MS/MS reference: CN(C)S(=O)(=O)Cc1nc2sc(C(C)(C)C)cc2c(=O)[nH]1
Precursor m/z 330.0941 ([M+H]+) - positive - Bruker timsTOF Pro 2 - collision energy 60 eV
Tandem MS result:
productMz=122.006 ab=10; productMz=137.030 ab=10; productMz=151.045 ab=7; productMz=163.044 ab=17; productMz=164.017 ab=20; productMz=178.021 ab=10; productMz=191.028 ab=26; productMz=206.052 ab=100
